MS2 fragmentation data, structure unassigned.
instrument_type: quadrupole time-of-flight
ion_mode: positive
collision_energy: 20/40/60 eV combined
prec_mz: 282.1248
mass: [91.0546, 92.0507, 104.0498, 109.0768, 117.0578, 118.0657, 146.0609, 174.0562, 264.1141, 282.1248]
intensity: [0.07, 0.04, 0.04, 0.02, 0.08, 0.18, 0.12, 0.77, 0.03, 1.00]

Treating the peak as [M+H]+ leaves a neutral of 282.1248 - 1.0073 = 281.1175 Da.
Q: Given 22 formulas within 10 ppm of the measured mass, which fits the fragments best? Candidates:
C13H16FN3O3 -0.2 ppm, 100%
C16H15N3O2 +3.9 ppm, 100%
C13H19N3O2S -8.1 ppm, 98%
Tie-break: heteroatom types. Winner C16H15N3O2 (+3.9 ppm, RDBE 11); runner-up C13H16FN3O3 needs more element kinds.
So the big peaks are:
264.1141 C16H14N3O+, loss of water (H2O)
174.0562 C10H8NO2+, loss of C6H8N2
146.0609 C9H8NO+, loss of C7H8N2O
118.0657 C8H8N+, loss of C8H8N2O2
117.0578 C8H7N+, loss of C8H9N2O2
104.0498 C7H6N+, loss of C9H10N2O2
92.0507 C6H6N+, loss of C10H10N2O2
91.0546 C7H7+, loss of C9H9N3O2; benzyl/tropylium
Substructure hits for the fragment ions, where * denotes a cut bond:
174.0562 *C(=O)c1ccc2c(c1)CCC(=O)N2
146.0609 *c1ccc2c(c1)CCC(=O)N2
92.0507 *Cc1cccnc1
Taken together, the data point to C1Cc2cc(C(=O)NCc3cccnc3)ccc2NC1=O (C16H15N3O2).
